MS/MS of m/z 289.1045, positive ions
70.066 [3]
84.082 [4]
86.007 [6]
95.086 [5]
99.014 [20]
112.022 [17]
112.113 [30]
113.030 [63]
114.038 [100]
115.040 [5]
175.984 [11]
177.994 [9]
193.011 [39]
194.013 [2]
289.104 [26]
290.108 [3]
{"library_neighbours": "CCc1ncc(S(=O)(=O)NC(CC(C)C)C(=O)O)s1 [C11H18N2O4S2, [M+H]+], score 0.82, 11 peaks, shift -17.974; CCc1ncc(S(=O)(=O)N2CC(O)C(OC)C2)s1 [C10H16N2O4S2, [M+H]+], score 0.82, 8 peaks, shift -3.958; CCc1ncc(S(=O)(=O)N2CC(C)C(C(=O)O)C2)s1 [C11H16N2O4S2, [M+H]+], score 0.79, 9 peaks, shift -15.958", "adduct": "[M+H]+", "formula": "C12H20N2O2S2", "smiles": "CCc1ncc(S(=O)(=O)N2CCCCC(C)C2)s1", "name": "1-[(2-ethyl-1,3-thiazol-5-yl)sulfonyl]-3-methylazepane", "instrument": "Bruker timsTOF Pro 2", "collision_energy": "40 eV", "ccs": "168.4"}
